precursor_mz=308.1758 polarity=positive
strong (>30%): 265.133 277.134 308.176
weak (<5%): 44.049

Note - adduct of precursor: [M+H]+. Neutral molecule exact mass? 307.1685. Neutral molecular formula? C19H21N3O. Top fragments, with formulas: 277.134 C18H17N2O+, 265.133 C17H17N2O+. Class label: Organoheterocyclic compounds / Benzazepines. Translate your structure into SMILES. CN1CCC(=C2c3ccccc3CCn3c(C=O)cnc32)CC1. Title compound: Alcaftadine. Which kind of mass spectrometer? Orbitrap ID-X. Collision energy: NCE 20%.
